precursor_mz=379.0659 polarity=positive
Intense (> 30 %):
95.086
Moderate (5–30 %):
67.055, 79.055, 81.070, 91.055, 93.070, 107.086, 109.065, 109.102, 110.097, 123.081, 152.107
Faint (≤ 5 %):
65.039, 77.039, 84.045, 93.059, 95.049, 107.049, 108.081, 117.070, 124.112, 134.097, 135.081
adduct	[M+H]+
neutral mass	378.0579
formula	C17H19BrN2O3
precursor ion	C17H20BrN2O3+
fragments	123.081 C8H11O+; 109.102 C8H13+; 109.065 C7H9O+; 95.086 C7H11+; 67.055 C5H7+
rdbe	9
groups	amide; imide; benzene ring; aryl bromide
smiles	O=C(CN1C(=O)CC2(CCCCC2)C1=O)Nc1cccc(Br)c1
instrument	Bruker timsTOF Pro 2
collision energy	60 eV
ccs	187.0
